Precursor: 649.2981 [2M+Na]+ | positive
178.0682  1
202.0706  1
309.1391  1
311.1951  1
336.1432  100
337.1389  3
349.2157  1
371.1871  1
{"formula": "C16H19N5O2", "precursor_ion": "C32H38N10NaO4+", "smiles": "Cc1ccc(-n2nnc(C(=O)N3CCCC3C(N)=O)c2C)cc1", "instrument": "Bruker timsTOF Pro 2", "collision_energy": "40 eV", "ccs": "250.5"}
